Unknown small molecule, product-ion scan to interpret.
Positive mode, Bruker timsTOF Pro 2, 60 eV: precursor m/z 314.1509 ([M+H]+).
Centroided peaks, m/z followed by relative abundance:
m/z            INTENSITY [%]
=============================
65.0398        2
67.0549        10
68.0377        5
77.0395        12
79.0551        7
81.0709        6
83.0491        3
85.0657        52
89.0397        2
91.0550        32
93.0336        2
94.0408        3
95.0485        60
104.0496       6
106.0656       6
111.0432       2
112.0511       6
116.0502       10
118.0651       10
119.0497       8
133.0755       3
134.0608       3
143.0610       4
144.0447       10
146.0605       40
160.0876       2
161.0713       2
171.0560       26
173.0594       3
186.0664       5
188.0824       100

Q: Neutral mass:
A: 313.1426
Q: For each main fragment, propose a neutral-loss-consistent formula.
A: 188.0824 C10H10N3O+, 171.0560 C10H7N2O+, 95.0485 C6H7O+, 91.0550 C7H7+, 85.0657 C5H9O+, 79.0551 C6H7+, 77.0395 C6H5+, 67.0549 C5H7+
Q: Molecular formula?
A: C17H19N3O3
Q: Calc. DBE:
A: 10
Q: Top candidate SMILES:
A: O=C(CC1CCCCO1)Nc1ncc(Oc2ccccc2)cn1
